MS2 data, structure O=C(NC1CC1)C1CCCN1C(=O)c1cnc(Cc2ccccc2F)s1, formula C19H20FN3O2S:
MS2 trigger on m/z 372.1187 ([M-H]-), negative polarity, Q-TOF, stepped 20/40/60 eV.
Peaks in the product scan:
strong (>30%): 134.0416 192.0291 [C10H7FNS-]
medium (5-30%): 172.0221 [C10H6NS-] 372.1173 [C19H19FN3O2S-]
weak (<5%): 153.1030 [C8H13N2O-]
Collision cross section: 194.3
